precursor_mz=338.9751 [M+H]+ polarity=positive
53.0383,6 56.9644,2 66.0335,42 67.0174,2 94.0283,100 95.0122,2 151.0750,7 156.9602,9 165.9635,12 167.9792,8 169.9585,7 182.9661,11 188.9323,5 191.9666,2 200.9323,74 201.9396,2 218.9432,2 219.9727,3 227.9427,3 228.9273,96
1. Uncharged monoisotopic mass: 337.9684
2. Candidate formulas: C11H4FN4O4PS (+1.0 ppm), C14H8Cl2N2O2S (-1.6 ppm), C10H9ClFN2O4PS (-4.4 ppm); 48 CHNOPSFCl formulas within 5 ppm
3. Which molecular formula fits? C14H8Cl2N2O2S
4. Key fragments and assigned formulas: 228.9273 C9H3Cl2OS+, 227.9427 C9H4Cl2NS+, 200.9323 C8H3Cl2S+, 167.9792 C8H5ClS+, 165.9635 C8H3ClS+, 94.0283 C5H4NO+, 66.0335 C4H4N+
5. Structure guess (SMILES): O=C(NN=Cc1ccoc1)c1sc2cccc(Cl)c2c1Cl
6. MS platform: Orbitrap ID-X
7. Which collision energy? NCE 60%
